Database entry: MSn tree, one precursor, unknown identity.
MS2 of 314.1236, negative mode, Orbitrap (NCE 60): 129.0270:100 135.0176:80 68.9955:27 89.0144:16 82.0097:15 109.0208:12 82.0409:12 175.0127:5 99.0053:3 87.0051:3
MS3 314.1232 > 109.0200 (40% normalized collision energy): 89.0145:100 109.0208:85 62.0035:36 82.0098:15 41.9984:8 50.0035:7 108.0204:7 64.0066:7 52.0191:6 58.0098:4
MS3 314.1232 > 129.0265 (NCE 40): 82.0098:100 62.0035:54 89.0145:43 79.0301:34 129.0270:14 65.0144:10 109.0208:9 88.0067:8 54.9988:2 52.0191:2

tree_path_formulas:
C13H15F3N5O- -(C8H13F2N3O)-> C5H2FN2-
C13H15F3N5O- -(C8H12FN3O)-> C5H3F2N2-
{"adduct": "[M-H]-", "formula": "C13H16F3N5O", "smiles": "CCCCn1nccc1NC(=O)Cn1ccc(C(F)(F)F)n1"}
